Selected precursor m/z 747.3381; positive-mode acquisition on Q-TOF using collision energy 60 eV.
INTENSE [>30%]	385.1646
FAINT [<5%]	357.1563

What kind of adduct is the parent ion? [2M+Na]+
Molecular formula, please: C21H22N4O2
Major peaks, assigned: 385.1646 C21H22N4NaO2+
